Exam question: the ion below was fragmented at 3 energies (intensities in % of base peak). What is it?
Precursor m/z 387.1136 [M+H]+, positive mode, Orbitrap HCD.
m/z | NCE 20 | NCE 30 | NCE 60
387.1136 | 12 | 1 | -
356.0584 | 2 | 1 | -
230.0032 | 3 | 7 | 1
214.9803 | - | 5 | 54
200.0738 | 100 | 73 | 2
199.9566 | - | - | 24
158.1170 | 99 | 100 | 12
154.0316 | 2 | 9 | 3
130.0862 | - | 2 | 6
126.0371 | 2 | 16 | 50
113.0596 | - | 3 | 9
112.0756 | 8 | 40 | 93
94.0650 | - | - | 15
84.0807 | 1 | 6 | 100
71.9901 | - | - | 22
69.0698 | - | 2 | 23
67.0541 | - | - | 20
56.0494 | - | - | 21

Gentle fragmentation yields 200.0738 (C9H14NO2S+) as the main ion, while stronger fragmentation makes 84.0807 (C5H10N+) the main ion.
{"fragments": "200.0738 C9H14NO2S+, 158.1170 C8H16NO2+, 126.0371 C6H8NS+, 112.0756 C6H10NO+, 94.0650 C6H8N+, 84.0807 C5H10N+, 71.9901 C2H2NS+, 69.0698 C5H9+", "formula": "C17H23ClN2O4S", "smiles": "CCOC(=O)C1CCN(C(=S)Nc2cc(OC)c(Cl)cc2OC)CC1"}
